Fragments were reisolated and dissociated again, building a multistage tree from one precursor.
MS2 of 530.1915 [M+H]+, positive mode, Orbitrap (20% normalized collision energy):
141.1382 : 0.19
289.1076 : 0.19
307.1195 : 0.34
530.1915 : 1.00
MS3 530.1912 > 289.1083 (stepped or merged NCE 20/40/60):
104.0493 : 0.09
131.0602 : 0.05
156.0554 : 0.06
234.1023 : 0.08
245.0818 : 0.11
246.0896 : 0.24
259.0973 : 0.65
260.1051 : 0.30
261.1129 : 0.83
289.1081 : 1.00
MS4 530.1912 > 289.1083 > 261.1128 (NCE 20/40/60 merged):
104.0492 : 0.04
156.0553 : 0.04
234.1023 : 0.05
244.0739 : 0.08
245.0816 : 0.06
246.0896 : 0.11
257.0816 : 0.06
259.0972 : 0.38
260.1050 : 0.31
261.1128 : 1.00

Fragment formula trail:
C28H23F3N7O+ -(C11H10F3N3)-> C17H13N4O+ -(CO)-> C16H13N4+
Q: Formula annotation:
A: C28H22F3N7O
Q: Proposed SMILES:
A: Cc1cn(-c2cc(NC(=O)c3ccc(C)c(Nc4nccc(-c5cccnc5)n4)c3)cc(C(F)(F)F)c2)cn1
Q: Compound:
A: Nilotinib
